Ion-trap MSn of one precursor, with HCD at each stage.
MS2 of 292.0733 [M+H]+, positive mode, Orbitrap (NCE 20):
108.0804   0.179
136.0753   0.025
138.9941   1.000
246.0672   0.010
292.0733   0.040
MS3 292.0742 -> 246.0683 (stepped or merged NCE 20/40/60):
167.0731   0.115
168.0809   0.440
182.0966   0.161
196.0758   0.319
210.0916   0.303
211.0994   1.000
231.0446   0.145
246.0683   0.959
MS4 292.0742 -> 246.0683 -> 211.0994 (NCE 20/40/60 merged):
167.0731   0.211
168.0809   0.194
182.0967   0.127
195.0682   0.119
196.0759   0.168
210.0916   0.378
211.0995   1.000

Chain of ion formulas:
C15H15ClNO3+ -(CH2O2)-> C14H13ClNO+ -(Cl)-> C14H13NO+
1. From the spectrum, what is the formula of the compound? C15H14ClNO3
2. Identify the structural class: Organooxygen compounds / Carbonyl compounds
3. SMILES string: Cc1cc(CC(=O)O)n(C)c1C(=O)c1ccc(Cl)cc1
4. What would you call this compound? zomepirac
